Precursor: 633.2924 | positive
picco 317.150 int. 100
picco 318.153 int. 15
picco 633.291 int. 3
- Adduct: [2M+H]+
- Best-fit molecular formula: C17H20N2O4
- Assign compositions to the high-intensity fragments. 317.150 C17H21N2O4+
- What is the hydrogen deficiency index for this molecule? 9
- Instrument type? Bruker timsTOF Pro 2
- Which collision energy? 20 eV
- CCS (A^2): 234.7
